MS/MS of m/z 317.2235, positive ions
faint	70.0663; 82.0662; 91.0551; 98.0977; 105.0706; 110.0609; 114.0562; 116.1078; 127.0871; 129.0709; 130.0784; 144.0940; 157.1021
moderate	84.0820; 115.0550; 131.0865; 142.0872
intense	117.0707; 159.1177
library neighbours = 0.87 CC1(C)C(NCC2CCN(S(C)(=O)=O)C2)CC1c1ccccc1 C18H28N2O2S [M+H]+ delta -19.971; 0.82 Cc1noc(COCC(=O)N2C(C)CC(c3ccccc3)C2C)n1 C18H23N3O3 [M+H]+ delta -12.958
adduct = [M+H]+
candidate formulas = C19H28N2O2 (+3.6 ppm), C9H26F2N8O2 (+4.9 ppm), C14H29ClN6 (+6.3 ppm), C16H32N2O2S (-7.0 ppm), C14H28F4N2O (+7.7 ppm); 13 CHNOPSFCl formulas within 10 ppm
formula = C19H28N2O2
smiles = COC1CCN(C(=O)NC2CC(C(C)C)c3ccccc32)CC1
instrument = Bruker timsTOF Pro 2
collision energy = 40 eV
ccs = 180.2
